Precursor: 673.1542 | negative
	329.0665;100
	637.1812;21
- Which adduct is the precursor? [M+Cl]-
- Best-fit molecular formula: C29H34O16
- Superclass/class: Flavonoids
- Structure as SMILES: c1(-c2ccc(OC)c(O)c2)oc2cc(OC)cc(O)c2c(=O)c1OC1OC(COC2OC(C)C(O)C(O)C2O)C(O)C(O)C1O
- Proper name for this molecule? Ombuoside
- Instrument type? Orbitrap ID-X
- Collision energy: NCE 20
